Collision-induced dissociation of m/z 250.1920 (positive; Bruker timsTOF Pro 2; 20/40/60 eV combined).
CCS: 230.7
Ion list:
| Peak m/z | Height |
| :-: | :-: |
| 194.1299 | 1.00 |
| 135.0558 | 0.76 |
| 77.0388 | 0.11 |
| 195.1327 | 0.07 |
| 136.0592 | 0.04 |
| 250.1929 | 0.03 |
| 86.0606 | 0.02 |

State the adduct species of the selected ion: [M+H]+. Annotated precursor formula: C14H24N3O+. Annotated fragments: 194.1299 C10H16N3O+, 135.0558 C7H7N2O+. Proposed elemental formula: C14H23N3O. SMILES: CCN(C)C(=O)c1cc(C2CC2)nn1C(C)(C)C.
